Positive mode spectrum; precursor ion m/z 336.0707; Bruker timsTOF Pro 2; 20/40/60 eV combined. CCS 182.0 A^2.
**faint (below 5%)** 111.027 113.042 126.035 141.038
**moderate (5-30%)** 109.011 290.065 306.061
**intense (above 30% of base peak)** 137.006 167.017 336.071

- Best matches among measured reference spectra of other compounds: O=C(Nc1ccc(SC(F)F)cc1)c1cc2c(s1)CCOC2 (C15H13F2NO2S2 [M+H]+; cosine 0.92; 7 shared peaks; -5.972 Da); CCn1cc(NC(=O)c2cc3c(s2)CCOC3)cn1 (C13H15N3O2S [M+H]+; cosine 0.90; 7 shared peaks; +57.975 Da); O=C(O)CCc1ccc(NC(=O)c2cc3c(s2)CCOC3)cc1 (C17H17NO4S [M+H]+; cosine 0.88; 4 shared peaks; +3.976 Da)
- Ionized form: [M+H]+
- Exact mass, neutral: 335.0628
- What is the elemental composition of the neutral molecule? C16H14FNO4S
- Peak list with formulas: 306.061 C15H13FNO3S+, 290.065 C15H13FNO2S+, 137.006 C7H5OS+
- Moieties: carboxylic acid, amide, benzene ring, thiophene, aryl fluoride
- Inferred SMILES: O=C(O)Cc1ccc(NC(=O)c2cc3c(s2)CCOC3)cc1F
